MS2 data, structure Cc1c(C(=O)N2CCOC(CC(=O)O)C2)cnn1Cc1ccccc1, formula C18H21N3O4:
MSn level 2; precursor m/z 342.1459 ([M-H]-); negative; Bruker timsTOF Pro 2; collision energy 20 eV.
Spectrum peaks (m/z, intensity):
171.093 11
215.083 100
258.125 7
298.155 2
342.146 80
